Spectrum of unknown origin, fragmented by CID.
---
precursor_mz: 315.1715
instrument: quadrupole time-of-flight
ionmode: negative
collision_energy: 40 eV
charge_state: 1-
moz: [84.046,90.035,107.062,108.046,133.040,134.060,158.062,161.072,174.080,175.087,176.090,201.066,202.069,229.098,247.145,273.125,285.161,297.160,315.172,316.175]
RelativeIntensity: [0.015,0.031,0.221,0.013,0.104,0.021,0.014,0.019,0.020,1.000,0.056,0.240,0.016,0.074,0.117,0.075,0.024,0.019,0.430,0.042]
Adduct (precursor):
[M-H]-
Formula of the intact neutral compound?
C18H24N2O3
Which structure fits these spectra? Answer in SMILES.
CC(C(=O)Nc1cccc(NC(=O)C2CC2)c1)C1CCOCC1
Give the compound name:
N-{3-[2-(oxan-4-yl)propanamido]phenyl}cyclopropanecarboxamide
